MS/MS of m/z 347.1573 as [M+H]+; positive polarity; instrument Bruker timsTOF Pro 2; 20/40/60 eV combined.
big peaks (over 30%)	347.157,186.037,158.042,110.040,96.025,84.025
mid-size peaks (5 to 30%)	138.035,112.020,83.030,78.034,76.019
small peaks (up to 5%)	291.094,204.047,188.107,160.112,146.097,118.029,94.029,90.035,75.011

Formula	C19H20F2N2O2
Smiles	CC1(C)CCN(C(=O)c2ncccc2OCC(F)F)c2ccccc21
Name	1-[3-(2,2-difluoroethoxy)pyridine-2-carbonyl]-4,4-dimethyl-1,2,3,4-tetrahydroquinoline
